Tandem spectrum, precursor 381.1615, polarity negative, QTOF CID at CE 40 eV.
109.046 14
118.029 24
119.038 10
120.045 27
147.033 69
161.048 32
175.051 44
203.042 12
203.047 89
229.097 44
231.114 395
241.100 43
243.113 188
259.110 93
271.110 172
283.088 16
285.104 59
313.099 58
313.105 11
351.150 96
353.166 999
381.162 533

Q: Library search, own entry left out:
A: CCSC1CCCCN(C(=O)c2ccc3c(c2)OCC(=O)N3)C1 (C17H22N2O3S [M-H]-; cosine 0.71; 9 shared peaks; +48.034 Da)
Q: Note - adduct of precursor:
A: [M-H]-
Q: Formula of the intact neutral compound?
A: C22H23FN2O3
Q: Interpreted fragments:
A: 353.166 C21H22FN2O2-, 351.150 C21H20FN2O2-, 271.110 C15H15N2O3-, 243.113 C14H15N2O2-, 231.114 C13H15N2O2-
Q: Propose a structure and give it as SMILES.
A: O=C1COc2cc(C(=O)N(CCc3ccc(F)cc3)C3CCCC3)ccc2N1
Q: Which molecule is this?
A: N-cyclopentyl-N-[2-(4-fluorophenyl)ethyl]-3-oxo-3,4-dihydro-2H-1,4-benzoxazine-7-carboxamide
